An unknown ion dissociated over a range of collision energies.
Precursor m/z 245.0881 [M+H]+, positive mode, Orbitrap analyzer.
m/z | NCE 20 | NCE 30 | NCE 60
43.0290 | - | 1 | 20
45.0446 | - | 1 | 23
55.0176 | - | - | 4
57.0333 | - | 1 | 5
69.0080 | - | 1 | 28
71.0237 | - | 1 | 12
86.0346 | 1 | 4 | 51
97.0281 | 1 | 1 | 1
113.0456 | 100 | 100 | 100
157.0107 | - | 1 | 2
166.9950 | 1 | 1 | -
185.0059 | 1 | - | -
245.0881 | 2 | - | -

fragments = 113.0456 C3H5N4O+
formula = C8H12N4O5
class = Carbohydrates and carbohydrate conjugates
smiles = Nc1ncn(C2OC(CO)C(O)C2O)c(=O)n1
name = 5-azacytidine
